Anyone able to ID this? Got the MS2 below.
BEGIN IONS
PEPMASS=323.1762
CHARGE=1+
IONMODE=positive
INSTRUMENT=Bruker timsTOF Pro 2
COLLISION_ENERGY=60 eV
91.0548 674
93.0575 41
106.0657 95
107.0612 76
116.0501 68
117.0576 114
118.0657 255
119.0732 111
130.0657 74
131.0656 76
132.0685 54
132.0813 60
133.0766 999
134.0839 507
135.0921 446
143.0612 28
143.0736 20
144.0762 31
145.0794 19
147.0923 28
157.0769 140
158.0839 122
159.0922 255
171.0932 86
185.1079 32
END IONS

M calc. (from [M+H]+): 323.1762 - 1.0073 = 322.1689 Da
27 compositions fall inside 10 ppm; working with C20H22N2O2 (+2.5 ppm; RDBE 11).
Interpreting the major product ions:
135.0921 C8H11N2+, loss of C12H12O2
134.0839 C8H10N2+, loss of C12H13O2
133.0766 C8H9N2+, loss of C12H14O2
118.0657 C8H8N+, loss of C12H15NO2
91.0548 C7H7+, loss of C13H16N2O2; benzyl/tropylium
Explained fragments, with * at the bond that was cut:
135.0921 *Nc1ccc2c(c1)N(*)CC2
134.0839 *Nc1ccc2c(c1)N(*)CC2
133.0766 *Nc1ccc2c(c1)N(*)CC2
118.0657 *c1ccc2c(c1)N(*)CC2
Identity: 1-{6-[(oxolan-3-yl)amino]-2,3-dihydro-1H-indol-1-yl}-2-phenylethan-1-one, C20H22N2O2, structure c1ccc(CC(=O)N2CCc3ccc(NC4CCOC4)cc32)cc1.
